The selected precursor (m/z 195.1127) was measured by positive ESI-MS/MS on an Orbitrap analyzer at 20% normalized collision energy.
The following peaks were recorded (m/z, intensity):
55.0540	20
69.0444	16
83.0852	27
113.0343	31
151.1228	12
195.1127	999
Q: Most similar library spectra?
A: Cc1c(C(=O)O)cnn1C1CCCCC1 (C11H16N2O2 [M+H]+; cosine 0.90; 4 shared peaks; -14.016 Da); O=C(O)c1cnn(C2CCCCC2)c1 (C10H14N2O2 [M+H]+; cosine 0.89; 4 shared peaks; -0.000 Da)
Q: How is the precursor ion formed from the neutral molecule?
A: [M+H]+
Q: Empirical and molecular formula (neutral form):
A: C10H14N2O2
Q: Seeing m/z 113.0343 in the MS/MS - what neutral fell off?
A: C6H10
Q: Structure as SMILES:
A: O=C(O)c1cn[nH]c1C1CCCCC1
